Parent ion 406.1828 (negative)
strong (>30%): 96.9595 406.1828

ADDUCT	[M+Cl]-
FORMULA	C17H27F2N5O2
RDBE	6
INSTRUMENT	Orbitrap ID-X
COLLISION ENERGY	NCE 15/20/60 merged
